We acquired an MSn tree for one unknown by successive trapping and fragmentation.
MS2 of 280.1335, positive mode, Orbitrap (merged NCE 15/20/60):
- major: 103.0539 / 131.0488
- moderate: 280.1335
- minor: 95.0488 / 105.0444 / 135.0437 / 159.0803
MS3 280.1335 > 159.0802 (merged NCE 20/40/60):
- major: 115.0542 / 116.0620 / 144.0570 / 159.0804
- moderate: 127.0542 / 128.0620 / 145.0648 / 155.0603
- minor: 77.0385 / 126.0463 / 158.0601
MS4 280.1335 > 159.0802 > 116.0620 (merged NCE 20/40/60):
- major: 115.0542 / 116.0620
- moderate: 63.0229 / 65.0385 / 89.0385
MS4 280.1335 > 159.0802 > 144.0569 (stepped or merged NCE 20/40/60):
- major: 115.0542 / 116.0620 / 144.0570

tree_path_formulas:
C18H18NO2+ -(C7H7NO)-> C11H11O+ -(C2H3O)-> C9H8+
C18H18NO2+ -(C7H7NO)-> C11H11O+ -(CH3)-> C10H8O+
Precursor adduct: [M+H-H2O]+. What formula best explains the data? C18H19NO3. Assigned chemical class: Cinnamic acids and derivatives / Cinnamic acid amides. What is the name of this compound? (-)-aegeline. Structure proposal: c1ccc(C=CC(=O)NCC(O)c2ccc(OC)cc2)cc1.
